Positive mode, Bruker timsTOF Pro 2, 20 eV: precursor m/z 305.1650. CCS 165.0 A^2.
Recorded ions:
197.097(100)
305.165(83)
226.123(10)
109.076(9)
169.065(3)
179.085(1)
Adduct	[M+H]+
Formula	C20H20N2O
Fragments	226.123 C15H16NO+; 197.097 C14H13O+; 109.076 C6H9N2+
Smiles	N(Cc1ccncc1)C1CCCOc2c1ccc1ccccc21
Name	N-[(pyridin-4-yl)methyl]-2H,3H,4H,5H-naphtho[1,2-b]oxepin-5-amine
